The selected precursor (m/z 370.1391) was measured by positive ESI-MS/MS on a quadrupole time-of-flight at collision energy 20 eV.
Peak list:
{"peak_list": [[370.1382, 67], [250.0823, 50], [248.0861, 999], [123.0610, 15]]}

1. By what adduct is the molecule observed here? [M+H]+
2. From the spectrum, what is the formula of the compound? C20H20FN3OS
3. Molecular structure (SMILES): c1cc(F)ccc1C(C)Sc1nnc(-c2ccccc2OC)n1CC=C
